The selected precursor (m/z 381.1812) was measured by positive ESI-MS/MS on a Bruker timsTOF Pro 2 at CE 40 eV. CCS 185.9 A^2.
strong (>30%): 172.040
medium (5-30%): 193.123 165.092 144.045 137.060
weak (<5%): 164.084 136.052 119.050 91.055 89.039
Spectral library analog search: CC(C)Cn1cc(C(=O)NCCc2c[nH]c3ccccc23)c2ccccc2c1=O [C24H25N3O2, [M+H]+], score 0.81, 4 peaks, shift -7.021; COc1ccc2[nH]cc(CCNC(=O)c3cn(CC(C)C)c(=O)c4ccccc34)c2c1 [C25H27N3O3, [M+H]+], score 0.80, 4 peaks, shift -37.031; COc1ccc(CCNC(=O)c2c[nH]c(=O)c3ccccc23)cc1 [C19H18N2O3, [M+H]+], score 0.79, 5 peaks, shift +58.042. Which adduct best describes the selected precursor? [M+H]+. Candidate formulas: C14H26ClFN6O3 (+0.1 ppm), C22H24N2O4 (+0.8 ppm), C19H31ClF2OS (-3.4 ppm), C20H29FN2S2 (-4.5 ppm); 84 CHNOPSFCl formulas within 10 ppm. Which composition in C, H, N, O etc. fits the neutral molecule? C22H24N2O4. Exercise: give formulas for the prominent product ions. 193.123 C12H17O2+; 172.040 C10H6NO2+; 165.092 C10H13O2+; 144.045 C9H6NO+; 137.060 C8H9O2+; 119.050 C8H7O+. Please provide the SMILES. CCOc1ccc(CCNC(=O)c2c[nH]c(=O)c3ccccc23)cc1OCC.
